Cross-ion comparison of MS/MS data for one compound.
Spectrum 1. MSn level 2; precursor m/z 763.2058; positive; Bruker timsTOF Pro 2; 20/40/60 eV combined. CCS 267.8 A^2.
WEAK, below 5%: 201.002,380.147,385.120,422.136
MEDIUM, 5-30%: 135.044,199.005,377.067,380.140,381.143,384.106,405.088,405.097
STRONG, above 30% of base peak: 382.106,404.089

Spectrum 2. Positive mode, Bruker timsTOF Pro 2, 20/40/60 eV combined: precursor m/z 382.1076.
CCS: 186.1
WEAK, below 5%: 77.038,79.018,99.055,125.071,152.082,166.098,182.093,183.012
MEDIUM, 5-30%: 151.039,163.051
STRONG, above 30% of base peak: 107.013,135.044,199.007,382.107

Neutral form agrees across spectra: 381.0993 from 763.2058 as [2M+H]+; 381.1003 from 382.1076 as [M+H]+.
{"formula": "C16H19N3O6S", "fragments": "from the [M+H]+ precursor, 199.007 C8H7O4S+, 163.051 C8H7N2O2+, 135.044 C8H7O2+, 125.071 C6H9N2O+, 107.013 C6H3O2+", "smiles": "c1(C2CN(S(=O)(=O)c3ccc4c(c3)OCCO4)CCO2)nnc(CC)o1"}
